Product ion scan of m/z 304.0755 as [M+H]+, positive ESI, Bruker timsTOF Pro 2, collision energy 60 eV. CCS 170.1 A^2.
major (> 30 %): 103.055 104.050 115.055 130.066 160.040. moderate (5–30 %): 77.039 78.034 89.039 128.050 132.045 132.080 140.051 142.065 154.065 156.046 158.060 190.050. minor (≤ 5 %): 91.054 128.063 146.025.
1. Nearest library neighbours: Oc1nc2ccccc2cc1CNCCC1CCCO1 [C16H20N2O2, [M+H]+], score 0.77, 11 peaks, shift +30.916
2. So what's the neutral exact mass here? 303.0678
3. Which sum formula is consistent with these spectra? C14H13N3O3S
4. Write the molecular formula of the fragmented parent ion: C14H14N3O3S+
5. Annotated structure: COC(=O)c1cccc2c1CCCN2C(=O)c1cnns1
6. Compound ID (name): methyl 1-(1,2,3-thiadiazole-5-carbonyl)-1,2,3,4-tetrahydroquinoline-5-carboxylate
